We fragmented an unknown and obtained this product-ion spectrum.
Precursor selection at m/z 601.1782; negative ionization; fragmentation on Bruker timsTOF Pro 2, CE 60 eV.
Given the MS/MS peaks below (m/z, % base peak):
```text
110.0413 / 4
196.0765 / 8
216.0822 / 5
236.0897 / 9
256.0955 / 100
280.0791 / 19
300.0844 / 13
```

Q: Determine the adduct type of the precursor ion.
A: [2M-H]-
Q: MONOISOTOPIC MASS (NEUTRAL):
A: 301.0926
Q: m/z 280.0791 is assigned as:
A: C14H12F2NO3-
Q: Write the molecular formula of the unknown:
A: C14H14F3NO3
Q: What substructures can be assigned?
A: carboxylic acid, amide, benzene ring, aryl fluoride
Q: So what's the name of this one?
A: 3-(4,4-difluorocyclohexaneamido)-4-fluorobenzoic acid
Q: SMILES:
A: O=C(O)c1ccc(F)c(NC(=O)C2CCC(F)(F)CC2)c1
